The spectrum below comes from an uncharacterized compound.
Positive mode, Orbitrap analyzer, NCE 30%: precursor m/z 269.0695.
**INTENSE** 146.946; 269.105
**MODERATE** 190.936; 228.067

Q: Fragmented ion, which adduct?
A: [M+Na]+
Q: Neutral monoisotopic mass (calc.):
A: 246.0805
Q: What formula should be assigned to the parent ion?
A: C13H11FN2NaO2+
Q: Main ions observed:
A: 228.067 C11H10FN2NaO+
Q: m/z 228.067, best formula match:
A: C11H10FN2NaO+
Q: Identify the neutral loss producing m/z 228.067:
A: C2HO
Q: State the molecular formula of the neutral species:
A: C13H11FN2O2
Q: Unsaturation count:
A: 9
Q: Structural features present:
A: carboxylic acid; benzene ring; pyrazole; aryl fluoride
Q: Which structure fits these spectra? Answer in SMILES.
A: c1(C(=O)O)nn(-c2cccc(F)c2)c2c1CCC2
